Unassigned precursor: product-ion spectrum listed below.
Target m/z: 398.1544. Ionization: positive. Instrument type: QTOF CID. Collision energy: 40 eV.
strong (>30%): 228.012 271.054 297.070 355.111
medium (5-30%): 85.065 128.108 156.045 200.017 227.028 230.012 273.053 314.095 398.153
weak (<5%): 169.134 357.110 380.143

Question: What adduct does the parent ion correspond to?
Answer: [M+H]+
Question: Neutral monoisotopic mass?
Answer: 397.1460
Question: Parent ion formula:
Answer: C21H24N3O3S+
Question: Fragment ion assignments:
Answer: 355.111 C19H19N2O3S+, 297.070 C16H13N2O2S+, 271.054 C14H11N2O2S+, 228.012 C12H6NO2S+, 227.028 C12H7N2OS+, 200.017 C11H6NOS+, 128.108 C7H14NO+, 85.065 C5H9O+
Question: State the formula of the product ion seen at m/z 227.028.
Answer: C12H7N2OS+
Question: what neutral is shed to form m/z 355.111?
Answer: C2H5N
Question: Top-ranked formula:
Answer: C21H23N3O3S
Question: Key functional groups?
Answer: amide; tertiary amine; benzene ring; piperazine; furan; thiazole
Question: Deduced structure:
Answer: O=C(c1csc(-c2cc3ccccc3o2)n1)N1CCN(CC2CCCO2)CC1
